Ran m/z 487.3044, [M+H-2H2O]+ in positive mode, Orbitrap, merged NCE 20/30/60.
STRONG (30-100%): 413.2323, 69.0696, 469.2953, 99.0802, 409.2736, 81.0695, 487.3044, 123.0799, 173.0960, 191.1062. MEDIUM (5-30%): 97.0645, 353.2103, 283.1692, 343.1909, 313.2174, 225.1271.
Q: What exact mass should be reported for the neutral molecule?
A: 522.3193
Q: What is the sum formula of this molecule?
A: C29H46O8
Q: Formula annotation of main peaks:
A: 469.2953 C29H41O5+; 413.2323 C25H33O5+; 409.2736 C27H37O3+; 99.0802 C6H11O+; 69.0696 C5H9+
Q: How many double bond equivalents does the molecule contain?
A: 7
Q: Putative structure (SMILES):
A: CC(=O)OC1CC2C(=O)C=C3C(CCC4(C)C(C(C)(O)C(O)CCC(C)(C)O)CCC34O)C2(C)CC1O
Q: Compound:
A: 3-O-Acetyl-20-hydroxyecdysone
Q: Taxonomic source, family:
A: Asteraceae
